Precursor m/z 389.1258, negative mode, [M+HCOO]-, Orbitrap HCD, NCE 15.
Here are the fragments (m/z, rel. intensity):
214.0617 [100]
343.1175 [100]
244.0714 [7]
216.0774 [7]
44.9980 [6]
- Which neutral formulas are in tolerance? C20H16N4O2 (+0.8 ppm), C12H26ClN2O5P (+2.4 ppm), C10H22F2N6OS2 (+3.3 ppm), C15H16F4N4O (+4.6 ppm); 38 CHNOPSFCl formulas within 5 ppm
- What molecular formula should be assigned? C20H16N4O2
- Ring/double-bond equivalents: 15
- Classification: Diazanaphthalenes / Benzodiazines
- Compound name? Glyantrypine
- Putative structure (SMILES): O=C1NCc2nc3ccccc3c(=O)n2C1Cc1c[nH]c2ccccc12
- Where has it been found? Aspergillus clavatus
